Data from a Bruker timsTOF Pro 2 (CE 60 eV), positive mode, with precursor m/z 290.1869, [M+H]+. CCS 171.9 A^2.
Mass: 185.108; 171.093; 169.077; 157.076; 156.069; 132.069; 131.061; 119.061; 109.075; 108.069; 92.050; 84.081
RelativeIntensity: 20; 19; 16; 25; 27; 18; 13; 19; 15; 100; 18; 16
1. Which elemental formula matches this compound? C16H23N3O2
2. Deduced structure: CCCNc1ccccc1NC(=O)C1CCCCC(=O)N1
